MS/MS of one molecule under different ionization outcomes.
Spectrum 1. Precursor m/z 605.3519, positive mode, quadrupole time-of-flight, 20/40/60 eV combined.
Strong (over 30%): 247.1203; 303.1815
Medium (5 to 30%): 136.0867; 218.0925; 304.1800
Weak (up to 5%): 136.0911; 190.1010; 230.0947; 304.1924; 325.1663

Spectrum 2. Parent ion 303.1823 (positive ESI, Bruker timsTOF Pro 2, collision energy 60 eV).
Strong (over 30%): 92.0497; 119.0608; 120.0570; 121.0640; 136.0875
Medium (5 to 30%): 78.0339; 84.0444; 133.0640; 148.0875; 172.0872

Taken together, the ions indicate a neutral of 302.1723 from 605.3519 as [2M+H]+, 302.1750 from 303.1823 as [M+H]+.
Q: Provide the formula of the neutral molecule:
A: C16H22N4O2
Q: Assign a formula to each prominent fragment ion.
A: from the [2M+H]+ precursor, 303.1815 C16H23N4O2+, 247.1203 C12H15N4O2+, 218.0925 C11H12N3O2+, 136.0867 C7H10N3+
Q: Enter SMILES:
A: CC(C)(C)N1CC(C(=O)Nc2nccnc2C2CC2)CC1=O
Q: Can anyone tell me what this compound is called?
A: 1-tert-butyl-N-(3-cyclopropylpyrazin-2-yl)-5-oxopyrrolidine-3-carboxamide
